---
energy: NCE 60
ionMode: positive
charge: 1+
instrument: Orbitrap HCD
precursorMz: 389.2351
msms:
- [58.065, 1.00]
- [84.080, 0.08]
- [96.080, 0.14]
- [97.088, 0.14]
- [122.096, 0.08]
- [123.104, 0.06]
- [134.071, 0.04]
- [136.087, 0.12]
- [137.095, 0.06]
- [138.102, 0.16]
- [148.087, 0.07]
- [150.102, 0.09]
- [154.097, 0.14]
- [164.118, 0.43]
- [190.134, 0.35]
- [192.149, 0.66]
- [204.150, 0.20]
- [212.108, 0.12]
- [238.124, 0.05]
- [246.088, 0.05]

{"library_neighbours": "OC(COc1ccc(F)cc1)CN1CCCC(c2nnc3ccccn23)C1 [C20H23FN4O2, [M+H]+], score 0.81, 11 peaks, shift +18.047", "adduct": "[M+H]+", "formula": "C21H29FN4O2", "fragments": "192.149 C11H18N3+; 164.118 C9H14N3+; 58.065 C3H8N+", "smiles": "C1CCCn2c(nnc2C2CCCN(CC(O)COc3ccccc3F)C2)C1"}
